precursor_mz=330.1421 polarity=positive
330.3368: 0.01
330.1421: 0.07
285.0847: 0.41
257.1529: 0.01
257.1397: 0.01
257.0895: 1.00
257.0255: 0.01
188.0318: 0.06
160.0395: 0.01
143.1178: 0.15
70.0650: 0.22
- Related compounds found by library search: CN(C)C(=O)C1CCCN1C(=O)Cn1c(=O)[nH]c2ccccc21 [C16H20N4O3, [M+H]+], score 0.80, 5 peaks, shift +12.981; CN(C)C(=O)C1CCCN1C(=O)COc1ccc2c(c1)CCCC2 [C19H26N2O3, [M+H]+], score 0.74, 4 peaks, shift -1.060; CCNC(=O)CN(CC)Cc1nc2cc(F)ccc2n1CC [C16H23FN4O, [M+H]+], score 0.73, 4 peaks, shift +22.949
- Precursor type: [M+H]+
- What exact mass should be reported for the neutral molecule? 329.1351
- Which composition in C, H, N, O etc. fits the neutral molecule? C15H18F3N3O2
- What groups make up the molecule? amide, pyridine, pyrrolidine, trifluoromethyl
- Structural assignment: FC(F)(F)c1cccc(CC(=O)N2CCCC2C(=O)N(C)C)n1
- Instrument: Orbitrap ID-X
- Energy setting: 15% (normalized)
